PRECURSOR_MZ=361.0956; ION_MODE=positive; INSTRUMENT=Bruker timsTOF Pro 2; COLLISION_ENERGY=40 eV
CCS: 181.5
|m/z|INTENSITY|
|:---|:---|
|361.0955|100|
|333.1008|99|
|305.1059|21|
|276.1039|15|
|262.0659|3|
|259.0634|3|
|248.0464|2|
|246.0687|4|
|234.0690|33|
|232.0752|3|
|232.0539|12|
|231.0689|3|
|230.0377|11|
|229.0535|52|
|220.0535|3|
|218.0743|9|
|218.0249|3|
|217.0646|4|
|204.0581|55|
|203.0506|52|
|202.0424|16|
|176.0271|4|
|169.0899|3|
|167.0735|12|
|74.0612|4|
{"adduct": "[M+H]+", "formula": "C18H17ClN2O4", "fragments": "333.1008 C17H18ClN2O3+, 305.1059 C16H18ClN2O2+, 229.0535 C13H10ClN2+, 204.0581 C12H11ClN+, 202.0424 C12H9ClN+", "groups": "carboxylic acid, amide, benzene ring, pyridine, morpholine, aryl chloride", "smiles": "O=C(O)C1CN(C(=O)c2cc(C3CC3)nc3ccc(Cl)cc23)CCO1"}
